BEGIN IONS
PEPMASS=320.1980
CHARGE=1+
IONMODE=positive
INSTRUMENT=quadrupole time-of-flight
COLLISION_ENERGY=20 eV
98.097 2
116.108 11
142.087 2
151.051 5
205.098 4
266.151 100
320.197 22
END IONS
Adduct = [M+H]+
Candidate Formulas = C10H25N9OS (+1.4 ppm), C17H25N3O3 (+3.5 ppm), C11H26N7O2P (+6.8 ppm), C22H25NO (-9.1 ppm); 18 CHNOPSFCl formulas within 10 ppm
Formula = C17H25N3O3
Fragments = 266.151 C13H20N3O3+; 205.098 C11H13N2O2+; 151.051 C7H7N2O2+; 116.108 C6H14NO+
Smiles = CC1CN(C(=O)NCc2ccnc(OCC3CC3)c2)CC(C)O1
